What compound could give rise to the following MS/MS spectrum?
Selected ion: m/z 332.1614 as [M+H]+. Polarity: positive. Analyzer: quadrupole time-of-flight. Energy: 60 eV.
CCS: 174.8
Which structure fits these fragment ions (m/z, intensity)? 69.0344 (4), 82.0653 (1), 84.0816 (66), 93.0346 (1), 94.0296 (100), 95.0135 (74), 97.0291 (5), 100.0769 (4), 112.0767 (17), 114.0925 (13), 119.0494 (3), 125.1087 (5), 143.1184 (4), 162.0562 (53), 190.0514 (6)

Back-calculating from [M+H]+, 332.1614 - 1.0073 yields a neutral mass of 331.1541 Da.
Searched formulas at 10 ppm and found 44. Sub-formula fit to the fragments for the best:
C10H21N9O2S +0.7 ppm, 100%
C17H21N3O4 +2.8 ppm, 100%
C12H22ClN7O2 +5.4 ppm, 100%
C12H19F2N7O2 -8.2 ppm, 100%
Result: C17H21N3O4 (+2.8 ppm, RDBE 9). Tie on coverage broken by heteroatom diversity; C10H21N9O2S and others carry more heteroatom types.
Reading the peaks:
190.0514 C10H8NO3+, loss of C7H14N2O
162.0562 C9H8NO2+, loss of C8H14N2O2
125.1087 C7H13N2+, loss of C10H9NO4
114.0925 C6H12NO+, loss of C11H10N2O3
112.0767 C6H10NO+, loss of C11H12N2O3
100.0769 C5H10NO+, loss of C12H12N2O3
94.0296 C5H4NO+, loss of C12H18N2O3
84.0816 C5H10N+, loss of C12H12N2O4; tetrahydropyridinium (piperidine type)
69.0344 C4H5O+, loss of C13H17N3O3
Interpreted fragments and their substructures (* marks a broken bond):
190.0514 *C(=O)Cc1nc(-c2ccco2)oc1C
162.0562 *Cc1nc(-c2ccco2)oc1C
94.0296 *Cc1nc(*)oc1C
84.0816 *C1CCCN(*)C1
The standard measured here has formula C17H21N3O4 and structure CNC(=O)C1CCCN(C(=O)Cc2nc(-c3ccco3)oc2C)C1.
